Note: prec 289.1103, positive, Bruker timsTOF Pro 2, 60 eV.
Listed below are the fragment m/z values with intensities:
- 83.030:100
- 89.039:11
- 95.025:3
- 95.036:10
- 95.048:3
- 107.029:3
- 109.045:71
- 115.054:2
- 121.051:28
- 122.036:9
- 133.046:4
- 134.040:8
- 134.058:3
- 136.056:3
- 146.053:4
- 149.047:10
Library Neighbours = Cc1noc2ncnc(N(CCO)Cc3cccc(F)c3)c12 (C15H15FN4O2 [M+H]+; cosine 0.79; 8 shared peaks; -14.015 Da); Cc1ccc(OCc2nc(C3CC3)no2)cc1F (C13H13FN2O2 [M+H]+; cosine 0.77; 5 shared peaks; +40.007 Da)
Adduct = [M+H]+
Candidate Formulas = C13H20O5S (-0.4 ppm), C8H21ClN4O3S (+2.5 ppm), C14H13FN4O2 (+2.7 ppm), C10H18F2O7 (+3.3 ppm), C10H21FO6S (-4.4 ppm); 38 CHNOPSFCl formulas within 10 ppm
Formula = C14H13FN4O2
Fragments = 121.051 C5H5N4+; 109.045 C7H6F+; 83.030 C5H4F+
Diagnostic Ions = 109.045 = fluorobenzyl
Smiles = COCc1cc(Oc2cc(F)ccc2C)n2ncnc2n1
Name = 7-(5-fluoro-2-methylphenoxy)-5-(methoxymethyl)-[1,2,4]triazolo[1,5-a]pyrimidine
